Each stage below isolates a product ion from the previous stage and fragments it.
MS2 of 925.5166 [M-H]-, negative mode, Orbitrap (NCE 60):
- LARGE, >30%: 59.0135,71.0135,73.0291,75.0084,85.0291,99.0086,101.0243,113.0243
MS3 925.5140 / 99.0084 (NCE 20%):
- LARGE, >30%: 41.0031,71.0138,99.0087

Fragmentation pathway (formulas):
C48H77O17-, minus C44H74O14 gives C4H3O3-
Question: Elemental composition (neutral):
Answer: C48H78O17
Question: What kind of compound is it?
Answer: Prenol lipids / Terpene glycosides
Question: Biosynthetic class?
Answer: Terpenoids; Triterpenoids; Oleanane triterpenoids
Question: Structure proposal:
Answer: CC1OC(OC2C(OC3C(OC4CCC5(C)C(CCC6(C)C5CC=C5C7CC(C)(C)CC(O)C7(C)CCC56C)C4(C)C)OC(C(=O)O)C(O)C3O)OC(CO)C(O)C2O)C(O)C(O)C1O
